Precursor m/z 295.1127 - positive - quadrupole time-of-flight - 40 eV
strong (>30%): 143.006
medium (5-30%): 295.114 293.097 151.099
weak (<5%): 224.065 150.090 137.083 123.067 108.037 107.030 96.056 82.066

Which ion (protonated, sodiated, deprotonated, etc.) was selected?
[M+H]+
MolecularFormula:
C14H16ClFN4
Translate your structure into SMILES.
Fc1ccc(Cl)cc1CN1CCC(c2nnc[nH]2)CC1
